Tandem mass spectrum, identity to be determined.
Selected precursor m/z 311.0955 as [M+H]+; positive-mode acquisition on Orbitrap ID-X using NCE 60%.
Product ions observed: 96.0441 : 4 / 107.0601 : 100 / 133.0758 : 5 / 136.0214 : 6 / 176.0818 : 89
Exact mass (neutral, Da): 310.0888
Which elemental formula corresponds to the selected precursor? C16H15N4OS+
Formula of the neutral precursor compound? C16H14N4OS
Notes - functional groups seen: amide; aniline nitrogen; benzene ring; pyridine; thiazole
Structure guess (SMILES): O=C(NC1CN(c2ccccn2)C1)c1nc2ccccc2s1
Compound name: N-[1-(pyridin-2-yl)azetidin-3-yl]-1,3-benzothiazole-2-carboxamide
